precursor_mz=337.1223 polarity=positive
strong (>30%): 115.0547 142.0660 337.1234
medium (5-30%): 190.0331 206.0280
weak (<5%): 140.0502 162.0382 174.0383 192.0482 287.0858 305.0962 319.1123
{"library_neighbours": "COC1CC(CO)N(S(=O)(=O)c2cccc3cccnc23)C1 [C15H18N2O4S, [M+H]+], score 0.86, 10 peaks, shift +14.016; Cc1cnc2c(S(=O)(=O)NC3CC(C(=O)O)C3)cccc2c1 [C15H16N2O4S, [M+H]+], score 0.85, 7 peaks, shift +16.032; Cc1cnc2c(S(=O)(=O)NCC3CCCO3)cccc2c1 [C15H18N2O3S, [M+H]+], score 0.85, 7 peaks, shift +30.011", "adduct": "[M+H]+", "neutral_mass": "336.1144", "candidate_formulas": "C16H26ClFS2 (+0.5 ppm), C16H20N2O4S (+1.9 ppm), C19H16F4O (+3.9 ppm), C11H18F2N6O2S (-8.9 ppm); 78 CHNOPSFCl formulas within 10 ppm", "formula": "C16H20N2O4S", "fragments": "206.0280 C10H8NO2S+; 190.0331 C10H8NOS+; 142.0660 C10H8N+", "smiles": "COC1CC(CO)N(S(=O)(=O)c2cccc3cc(C)cnc23)C1", "name": "[(2S,4S)-4-methoxy-1-[(3-methylquinolin-8-yl)sulfonyl]pyrrolidin-2-yl]methanol", "instrument": "Bruker timsTOF Pro 2", "collision_energy": "stepped 20/40/60 eV", "ccs": "169.9"}
